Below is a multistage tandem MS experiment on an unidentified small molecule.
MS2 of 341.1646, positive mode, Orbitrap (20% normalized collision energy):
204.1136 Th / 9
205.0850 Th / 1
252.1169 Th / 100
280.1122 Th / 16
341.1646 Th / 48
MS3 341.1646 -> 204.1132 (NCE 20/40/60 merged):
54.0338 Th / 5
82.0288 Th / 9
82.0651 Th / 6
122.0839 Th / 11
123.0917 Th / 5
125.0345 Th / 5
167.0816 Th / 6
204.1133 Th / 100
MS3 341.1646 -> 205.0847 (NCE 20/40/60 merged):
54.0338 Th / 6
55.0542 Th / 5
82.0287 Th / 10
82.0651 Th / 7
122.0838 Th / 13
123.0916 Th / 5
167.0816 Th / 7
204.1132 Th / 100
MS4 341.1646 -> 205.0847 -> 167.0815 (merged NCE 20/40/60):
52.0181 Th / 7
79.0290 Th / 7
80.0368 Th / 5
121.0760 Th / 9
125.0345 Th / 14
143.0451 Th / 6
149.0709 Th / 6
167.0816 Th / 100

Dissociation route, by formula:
C15H25N4O3S+ -(C4H11NO2S)-> C11H14N3O+
C15H25N4O3S+ -(C5H14NOS)-> C10H11N3O2+ -(C2N)-> C8H11N2O2+
- Ion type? [M+H]+
- What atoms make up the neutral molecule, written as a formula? C15H24N4O3S
- What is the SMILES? c12ncc(C(=O)NC(CCSC)C(=O)N(C)OC)n1CCCC2
